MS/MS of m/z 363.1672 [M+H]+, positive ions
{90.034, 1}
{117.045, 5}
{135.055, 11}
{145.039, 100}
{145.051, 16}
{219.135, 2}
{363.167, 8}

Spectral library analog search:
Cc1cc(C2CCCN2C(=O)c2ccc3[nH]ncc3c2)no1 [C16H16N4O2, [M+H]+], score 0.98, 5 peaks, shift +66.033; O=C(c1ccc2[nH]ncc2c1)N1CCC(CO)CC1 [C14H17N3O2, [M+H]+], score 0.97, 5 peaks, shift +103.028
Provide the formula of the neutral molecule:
C18H18N8O
Rings/DBs:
14
Deduced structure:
C1CN(C(=O)c2ccc3nc[nH]c3c2)CCN1c1ncnc2c1cnn2C
Which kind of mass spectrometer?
Orbitrap ID-X
Which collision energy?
stepped or merged NCE 20/30/60
